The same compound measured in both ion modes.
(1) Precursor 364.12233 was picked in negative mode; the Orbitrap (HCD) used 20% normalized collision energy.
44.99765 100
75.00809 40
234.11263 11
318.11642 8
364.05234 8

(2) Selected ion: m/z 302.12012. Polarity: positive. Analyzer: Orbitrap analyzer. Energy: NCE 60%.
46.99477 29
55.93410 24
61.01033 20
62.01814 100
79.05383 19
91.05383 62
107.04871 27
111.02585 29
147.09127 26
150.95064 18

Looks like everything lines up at 319.1241 from 364.12233 as [M+HCOO]-; 319.1234 from 302.12012 as [M+H-H2O]+ neutral.
Which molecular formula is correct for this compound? C17H21NO3S
Determine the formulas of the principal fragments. from the [M+HCOO]- precursor, 318.11642 C17H20NO3S-, 234.11263 C13H16NO3-
What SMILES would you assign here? CC(C)c1ccc(OCC(=O)NCC(O)c2cccs2)cc1
